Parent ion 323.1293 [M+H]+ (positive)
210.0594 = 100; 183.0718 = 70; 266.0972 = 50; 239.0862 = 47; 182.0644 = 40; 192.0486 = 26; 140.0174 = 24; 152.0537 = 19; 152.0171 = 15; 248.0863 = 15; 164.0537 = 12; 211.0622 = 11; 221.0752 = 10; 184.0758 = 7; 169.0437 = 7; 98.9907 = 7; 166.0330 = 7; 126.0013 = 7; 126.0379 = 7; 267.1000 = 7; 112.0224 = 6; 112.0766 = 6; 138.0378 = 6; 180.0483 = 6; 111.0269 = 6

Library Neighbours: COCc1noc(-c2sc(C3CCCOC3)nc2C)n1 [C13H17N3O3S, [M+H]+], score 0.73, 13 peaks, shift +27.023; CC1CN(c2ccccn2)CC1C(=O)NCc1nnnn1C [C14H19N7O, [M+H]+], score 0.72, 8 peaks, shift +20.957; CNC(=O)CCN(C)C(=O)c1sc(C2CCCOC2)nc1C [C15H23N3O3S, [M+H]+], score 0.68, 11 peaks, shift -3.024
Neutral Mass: 322.1212
Candidate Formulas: C11H12F2N10 (+1.8 ppm), C13H18N6O2S (+2.6 ppm), C18H20F2OS (+5.4 ppm), C8H18F4N6OS (+6.6 ppm); 57 CHNOPSFCl formulas within 10 ppm
Formula: C13H18N6O2S
Fragments: 239.0862 C11H15N2O2S+, 210.0594 C10H12NO2S+, 192.0486 C10H10NOS+, 182.0644 C9H12NOS+, 164.0537 C9H10NS+, 152.0537 C8H10NS+, 152.0171 C7H6NOS+, 140.0174 C6H6NOS+
Rdbe: 8
Smiles: C1OCCCC1c1nc(C)c(C(=O)NCc2nnnn2C)s1
Instrument: Bruker timsTOF Pro 2
Collision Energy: 40 eV
Ccs: 180.4
